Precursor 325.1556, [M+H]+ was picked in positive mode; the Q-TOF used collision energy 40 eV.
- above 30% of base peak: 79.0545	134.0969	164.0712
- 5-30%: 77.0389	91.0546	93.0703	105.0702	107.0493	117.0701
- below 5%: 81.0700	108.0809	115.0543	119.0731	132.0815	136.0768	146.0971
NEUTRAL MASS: 324.1474
PRECURSOR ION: C19H21N2O3+
FRAGMENTS: 164.0712 C9H10NO2+; 134.0969 C9H12N+; 79.0545 C6H7+
DIAGNOSTIC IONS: 91.0546 = benzyl/tropylium; 77.0389 = phenyl
FORMULA: C19H20N2O3
RDBE: 11
GROUPS: amide; imide; benzene ring
SMILES: O=C(CN1C(=O)C2CC=CCC2C1=O)N1CCc2ccccc2C1
